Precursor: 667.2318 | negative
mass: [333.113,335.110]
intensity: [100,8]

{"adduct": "[2M-H]-", "neutral_mass": "334.1197", "formula": "C16H19ClN4O2", "rdbe": "9", "instrument": "Bruker timsTOF Pro 2", "collision_energy": "40 eV", "ccs": "254.7"}
